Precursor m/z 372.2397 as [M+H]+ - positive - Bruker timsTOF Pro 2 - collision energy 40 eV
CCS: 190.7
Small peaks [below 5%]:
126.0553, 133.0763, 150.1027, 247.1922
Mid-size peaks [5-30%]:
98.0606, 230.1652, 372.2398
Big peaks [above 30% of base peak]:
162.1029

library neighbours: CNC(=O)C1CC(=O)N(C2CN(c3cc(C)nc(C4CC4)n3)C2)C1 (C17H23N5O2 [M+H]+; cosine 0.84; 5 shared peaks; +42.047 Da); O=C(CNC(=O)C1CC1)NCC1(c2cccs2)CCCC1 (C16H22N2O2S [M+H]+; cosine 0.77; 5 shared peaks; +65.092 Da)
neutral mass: 371.2321
formula: C20H29N5O2
smiles: O=C(CN1CCCC1=O)NC1(C)CCN(c2cc(C)nc(C3CC3)n2)CC1
